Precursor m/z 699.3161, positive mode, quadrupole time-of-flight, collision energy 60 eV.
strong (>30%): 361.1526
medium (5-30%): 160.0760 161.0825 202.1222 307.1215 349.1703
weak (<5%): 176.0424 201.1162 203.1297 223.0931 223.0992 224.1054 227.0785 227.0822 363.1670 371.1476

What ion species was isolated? [2M+Na]+
Assigned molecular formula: C20H22N2O3
Peak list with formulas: 361.1526 C20H22N2NaO3+; 160.0760 C10H10NO+
SMILES: COc1ccccc1C(C)NC(=O)C1Cc2ccccc2N1C(C)=O
Molecule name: (2S)-1-acetyl-N-[1-(2-methoxyphenyl)ethyl]-2,3-dihydro-1H-indole-2-carboxamide
